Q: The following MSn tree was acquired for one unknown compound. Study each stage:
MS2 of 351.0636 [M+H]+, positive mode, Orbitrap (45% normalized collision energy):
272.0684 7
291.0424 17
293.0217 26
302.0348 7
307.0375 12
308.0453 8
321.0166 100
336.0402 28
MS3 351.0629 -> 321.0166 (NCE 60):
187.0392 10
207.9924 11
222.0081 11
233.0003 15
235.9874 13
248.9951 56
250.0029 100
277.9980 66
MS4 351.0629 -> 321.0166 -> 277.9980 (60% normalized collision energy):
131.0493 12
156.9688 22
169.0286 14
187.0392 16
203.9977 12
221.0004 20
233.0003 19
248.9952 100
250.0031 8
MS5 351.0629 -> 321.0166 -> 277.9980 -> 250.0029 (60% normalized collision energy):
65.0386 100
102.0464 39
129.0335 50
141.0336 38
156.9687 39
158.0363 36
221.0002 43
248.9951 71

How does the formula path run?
C17H16ClO6+ -(C2H6)-> C15H10ClO6+ -(C2H3O)-> C13H7ClO5+ -(CO)-> C12H7ClO4+
{"formula": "C17H15ClO6", "class": "Organoheterocyclic compounds / Benzofurans", "name": "Dehydrogriseofulvin", "smiles": "COC1=CC(=O)C=C(C)C12Oc1c(Cl)c(OC)cc(OC)c1C2=O", "reported_from": "Penicillium concentricum"}
